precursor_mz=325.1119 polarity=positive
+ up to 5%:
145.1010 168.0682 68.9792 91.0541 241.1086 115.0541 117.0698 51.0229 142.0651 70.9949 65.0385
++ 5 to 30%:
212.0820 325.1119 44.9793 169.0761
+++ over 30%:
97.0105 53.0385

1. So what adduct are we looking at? [M+H]+
2. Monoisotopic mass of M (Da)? 324.1045
3. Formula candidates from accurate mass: C17H16N4OS (+0.4 ppm), C9H18ClFN8S (-0.5 ppm), C16H18ClFN2O2 (+1.7 ppm), C14H14F2N4O3 (+3.8 ppm), C11H19Cl2FN6 (+4.3 ppm); 30 CHNOPSFCl formulas within 5 ppm
4. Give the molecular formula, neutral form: C17H16N4OS
5. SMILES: O=C(NCc1cccs1)NCc1cccnc1-c1cccnc1
6. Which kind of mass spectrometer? Orbitrap ID-X, MSn scans merged into one pseudo-MS2
7. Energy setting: NCE 20/30/40/60 merged
